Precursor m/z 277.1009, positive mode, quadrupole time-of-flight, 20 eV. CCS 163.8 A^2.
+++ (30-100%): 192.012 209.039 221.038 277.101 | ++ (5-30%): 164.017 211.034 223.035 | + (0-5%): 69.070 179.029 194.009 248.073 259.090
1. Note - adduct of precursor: [M+H]+
2. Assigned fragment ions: 221.038 C10H9N2O2S+, 209.039 C9H9N2O2S+, 192.012 C9H6NO2S+
3. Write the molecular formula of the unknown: C14H16N2O2S
4. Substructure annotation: amide, thiophene
5. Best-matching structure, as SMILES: CC1(C)CCN1C(=O)Cc1coc(-c2cccs2)n1
